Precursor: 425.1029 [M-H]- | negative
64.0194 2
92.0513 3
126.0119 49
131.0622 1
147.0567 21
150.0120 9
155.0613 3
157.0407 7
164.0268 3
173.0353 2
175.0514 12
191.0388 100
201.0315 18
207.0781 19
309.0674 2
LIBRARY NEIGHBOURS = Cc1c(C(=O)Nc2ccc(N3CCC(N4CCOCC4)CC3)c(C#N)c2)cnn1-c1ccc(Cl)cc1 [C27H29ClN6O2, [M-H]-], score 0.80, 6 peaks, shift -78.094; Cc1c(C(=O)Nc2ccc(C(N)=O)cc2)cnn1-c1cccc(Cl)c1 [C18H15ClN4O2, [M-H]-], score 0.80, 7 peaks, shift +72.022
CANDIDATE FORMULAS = C14H18F4N6O3S (+1.1 ppm), C21H19ClN4O4 (+1.6 ppm), C20H22ClF2N2O2P (+6.2 ppm); 270 CHNOPSFCl formulas within 10 ppm
FORMULA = C21H19ClN4O4
FRAGMENTS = 207.0781 C10H11N2O3-, 191.0388 C10H8ClN2-, 147.0567 C8H7N2O-
GROUPS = ester, amide, methoxy, benzene ring, pyrazole, aryl chloride
SMILES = n1cc(C(=O)Nc2ccc(C(=O)NCC(=O)OC)cc2)c(C)n1-c1cccc(Cl)c1
INSTRUMENT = Bruker timsTOF Pro 2
COLLISION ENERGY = 40 eV
CCS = 217.7
